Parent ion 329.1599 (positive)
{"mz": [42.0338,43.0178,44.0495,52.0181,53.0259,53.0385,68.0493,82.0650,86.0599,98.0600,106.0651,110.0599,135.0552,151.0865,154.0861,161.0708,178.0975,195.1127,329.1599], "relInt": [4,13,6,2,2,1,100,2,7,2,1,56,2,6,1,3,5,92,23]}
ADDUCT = [M+H]+
NEUTRAL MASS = 328.1535
FORMULA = C17H20N4O3
GROUPS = amide; furan; pyrazole
SMILES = Cc1noc(C)c1CCC(=O)NCCn1cc(-c2ccco2)cn1
INSTRUMENT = Orbitrap ID-X, MSn scans merged into one pseudo-MS2
COLLISION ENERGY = stepped or merged NCE 20/30/40/60
